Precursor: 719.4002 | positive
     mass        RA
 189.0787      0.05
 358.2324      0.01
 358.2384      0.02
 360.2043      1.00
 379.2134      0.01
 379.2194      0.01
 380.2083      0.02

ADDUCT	[2M+H]+
NEUTRAL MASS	359.1957
FORMULA	C18H25N5O3
GROUPS	urea; pyridine; morpholine; pyrazole
SMILES	Cc1nn(C)c2ncc(NC(=O)N3CC(C)OC4(CCOCC4)C3)cc12
INSTRUMENT	Bruker timsTOF Pro 2
COLLISION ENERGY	40 eV
CCS	270.8
